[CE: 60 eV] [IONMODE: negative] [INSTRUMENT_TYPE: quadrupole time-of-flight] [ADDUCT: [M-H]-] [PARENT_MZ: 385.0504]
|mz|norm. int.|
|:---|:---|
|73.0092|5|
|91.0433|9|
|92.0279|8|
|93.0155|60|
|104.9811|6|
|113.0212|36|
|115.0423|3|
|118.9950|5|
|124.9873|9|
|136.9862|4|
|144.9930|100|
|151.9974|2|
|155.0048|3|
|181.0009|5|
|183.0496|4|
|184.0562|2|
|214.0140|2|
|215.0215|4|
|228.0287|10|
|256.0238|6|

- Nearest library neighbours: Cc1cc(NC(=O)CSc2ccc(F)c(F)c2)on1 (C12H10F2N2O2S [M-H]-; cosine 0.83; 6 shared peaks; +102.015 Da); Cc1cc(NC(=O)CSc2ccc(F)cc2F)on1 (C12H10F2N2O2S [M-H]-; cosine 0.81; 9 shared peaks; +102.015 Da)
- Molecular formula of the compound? C16H16F2N2O3S2
- What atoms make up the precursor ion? C16H15F2N2O3S2-
- Annotate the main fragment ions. 256.0238 C14H7FNOS-; 228.0287 C13H7FNS-; 136.9862 C7H2FS-; 91.0433 C6H5N-
- RDBE: 9
- Deduced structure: c1(SCC(=O)Nc2cccc(S(=O)(=O)N(C)C)c2)ccc(F)cc1F
